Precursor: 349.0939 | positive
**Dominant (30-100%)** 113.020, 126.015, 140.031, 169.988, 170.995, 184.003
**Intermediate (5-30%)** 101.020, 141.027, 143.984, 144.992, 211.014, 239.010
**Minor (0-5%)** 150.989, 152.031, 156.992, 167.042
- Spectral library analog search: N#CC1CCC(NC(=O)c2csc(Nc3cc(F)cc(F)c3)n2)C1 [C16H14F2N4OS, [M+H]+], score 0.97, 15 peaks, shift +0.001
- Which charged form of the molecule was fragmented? [M+H]+
- Candidate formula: C16H14F2N4OS
- Precursor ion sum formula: C16H15F2N4OS+
- Peak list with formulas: 239.010 C10H5F2N2OS+, 211.014 C9H5F2N2S+, 126.015 C6H2F2N+, 113.020 C6H3F2+
- Annotation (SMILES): N#CC1CCCC1NC(=O)c1csc(Nc2cc(F)cc(F)c2)n1
- Instrument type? Bruker timsTOF Pro 2
- CE: 60 eV
- CCS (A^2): 184.2
